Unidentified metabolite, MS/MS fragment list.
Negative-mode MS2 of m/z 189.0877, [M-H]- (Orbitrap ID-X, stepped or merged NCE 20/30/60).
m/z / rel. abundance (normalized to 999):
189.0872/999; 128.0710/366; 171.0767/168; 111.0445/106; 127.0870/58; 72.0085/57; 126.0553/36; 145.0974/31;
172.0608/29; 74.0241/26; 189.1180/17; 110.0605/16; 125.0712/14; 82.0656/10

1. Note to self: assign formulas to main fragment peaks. 171.0767 C7H11N2O3-; 128.0710 C6H10NO2-; 111.0445 C6H7O2-
2. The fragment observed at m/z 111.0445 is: C6H7O2-
3. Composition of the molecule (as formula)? C7H14N2O4
4. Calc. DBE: 2
5. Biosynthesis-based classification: Amino acids and Peptides / Small peptides
6. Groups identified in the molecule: carboxylic acid; primary amine
7. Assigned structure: NC(CCCC(N)C(=O)O)C(=O)O
8. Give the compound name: 2,6-Diaminopimelic acid
9. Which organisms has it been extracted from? Escherichia coli, Streptomyces sundarbansensis, Streptomyces koyangensis, Streptomyces indicus and 12 more
